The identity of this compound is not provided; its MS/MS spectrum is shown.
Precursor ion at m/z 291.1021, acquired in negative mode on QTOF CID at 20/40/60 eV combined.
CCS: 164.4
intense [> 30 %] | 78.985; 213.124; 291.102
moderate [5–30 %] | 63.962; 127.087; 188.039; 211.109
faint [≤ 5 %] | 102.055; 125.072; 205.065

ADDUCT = [M-H]-
FORMULA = C11H20N2O5S
SMILES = CC(CNC(=O)C1CCCCN1S(C)(=O)=O)C(=O)O
